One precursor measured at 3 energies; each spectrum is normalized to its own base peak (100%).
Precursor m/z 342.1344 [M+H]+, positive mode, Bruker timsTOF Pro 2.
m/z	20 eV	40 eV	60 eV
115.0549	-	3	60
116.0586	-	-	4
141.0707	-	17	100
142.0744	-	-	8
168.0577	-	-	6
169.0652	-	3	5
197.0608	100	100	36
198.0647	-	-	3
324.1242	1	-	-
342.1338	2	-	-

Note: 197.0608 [C13H9O2+] is the top peak at low CE, replaced by 141.0707 [C11H9+] once the energy is high.
For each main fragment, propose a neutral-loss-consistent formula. 197.0608 C13H9O2+; 141.0707 C11H9+. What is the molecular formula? C19H19NO5. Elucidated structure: c1cc(Oc2ccccc2)ccc1C(=O)N1CCOCC1CC(=O)O.
